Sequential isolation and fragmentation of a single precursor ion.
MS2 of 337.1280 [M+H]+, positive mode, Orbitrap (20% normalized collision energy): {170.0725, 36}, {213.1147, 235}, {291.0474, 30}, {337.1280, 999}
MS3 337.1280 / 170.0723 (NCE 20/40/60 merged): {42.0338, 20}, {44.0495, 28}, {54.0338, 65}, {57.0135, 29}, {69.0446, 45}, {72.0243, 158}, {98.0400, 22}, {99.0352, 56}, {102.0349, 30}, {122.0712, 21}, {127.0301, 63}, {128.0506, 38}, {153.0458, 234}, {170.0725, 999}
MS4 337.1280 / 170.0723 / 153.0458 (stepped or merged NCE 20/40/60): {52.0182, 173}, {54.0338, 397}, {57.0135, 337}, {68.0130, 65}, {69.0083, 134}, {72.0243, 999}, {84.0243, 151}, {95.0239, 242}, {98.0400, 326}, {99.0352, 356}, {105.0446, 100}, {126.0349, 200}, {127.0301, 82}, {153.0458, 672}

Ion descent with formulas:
C13H17F4N4O2+, minus C6H8F3NO gives C7H9FN3O+, minus H3N gives C7H6FN2O+
{"formula": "C13H16F4N4O2", "smiles": "Cc1nc(N2CCN(C(=O)CCC(F)(F)F)CC2)[nH]c(=O)c1F", "name": "5-fluoro-6-methyl-2-[4-(4,4,4-trifluorobutanoyl)piperazin-1-yl]-3,4-dihydropyrimidin-4-one"}
